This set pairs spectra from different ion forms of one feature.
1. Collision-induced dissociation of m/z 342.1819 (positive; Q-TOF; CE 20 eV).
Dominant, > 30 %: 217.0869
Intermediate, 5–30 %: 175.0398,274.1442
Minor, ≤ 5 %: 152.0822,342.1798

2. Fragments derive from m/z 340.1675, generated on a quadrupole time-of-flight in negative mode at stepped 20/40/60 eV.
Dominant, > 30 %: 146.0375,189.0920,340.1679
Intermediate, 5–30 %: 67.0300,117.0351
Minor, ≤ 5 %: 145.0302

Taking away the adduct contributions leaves 341.1746 from 342.1819 as [M+H]+, 341.1748 from 340.1675 as [M-H]-.
Q: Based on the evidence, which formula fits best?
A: C19H23N3O3
Q: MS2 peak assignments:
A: from the [M+H]+ precursor, 274.1442 C16H20NO3+, 217.0869 C13H13O3+, 175.0398 C10H7O3+
Q: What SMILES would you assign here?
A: c1c(OCCC)ccc2c1OCC(C(=O)NC(C)Cn1cccn1)=C2
